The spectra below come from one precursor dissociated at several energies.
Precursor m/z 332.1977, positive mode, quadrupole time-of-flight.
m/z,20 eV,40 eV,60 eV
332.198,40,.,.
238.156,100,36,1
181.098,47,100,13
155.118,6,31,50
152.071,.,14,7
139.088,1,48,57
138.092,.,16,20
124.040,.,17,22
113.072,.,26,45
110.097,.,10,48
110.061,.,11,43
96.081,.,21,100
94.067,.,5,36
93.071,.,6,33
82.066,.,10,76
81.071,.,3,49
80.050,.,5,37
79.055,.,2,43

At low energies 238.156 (C12H20N3O2+) dominates the spectrum; 96.081 (C6H10N+) does so at high energies.
{"adduct": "[M+H]+", "fragments": "238.156 C12H20N3O2+; 181.098 C9H13N2O2+; 155.118 C8H15N2O+; 152.071 C8H10NO2+; 139.088 C7H11N2O+; 138.092 C8H12NO+; 124.040 C6H6NO2+; 113.072 C5H9N2O+", "formula": "C18H25N3O3", "smiles": "CC(CNC(=O)N1CCC2(CC1)CNC(=O)C2)Oc1ccccc1", "name": "3-oxo-N-(2-phenoxypropyl)-2,8-diazaspiro[4.5]decane-8-carboxamide"}
